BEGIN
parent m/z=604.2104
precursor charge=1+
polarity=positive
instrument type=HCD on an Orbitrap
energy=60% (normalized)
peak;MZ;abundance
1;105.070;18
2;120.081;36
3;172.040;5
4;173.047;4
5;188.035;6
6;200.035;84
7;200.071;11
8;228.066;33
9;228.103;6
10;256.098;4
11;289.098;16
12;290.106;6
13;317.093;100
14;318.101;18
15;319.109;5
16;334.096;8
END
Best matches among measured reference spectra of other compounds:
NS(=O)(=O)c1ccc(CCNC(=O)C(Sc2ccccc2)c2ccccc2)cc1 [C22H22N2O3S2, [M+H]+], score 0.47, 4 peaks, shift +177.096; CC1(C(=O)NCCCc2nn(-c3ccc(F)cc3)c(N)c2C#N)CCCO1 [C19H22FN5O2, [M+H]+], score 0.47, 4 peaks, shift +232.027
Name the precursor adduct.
[M+H]+
Calculate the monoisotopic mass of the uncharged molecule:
603.2039
Formula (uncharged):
C32H33N3O7S
PRECURSOR_FORMULA:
C32H34N3O7S+
Assigned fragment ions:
228.066 C13H10NO3+; 120.081 C8H10N+; 105.070 C8H9+
Ontology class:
Pyrroloquinolines
Can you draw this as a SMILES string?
CCOc1c2c(c(OCC)c3ncccc13)CN(c1ccc(CS(=O)(=O)NC(=O)Cc3ccccc3OC)cc1C)C2=O
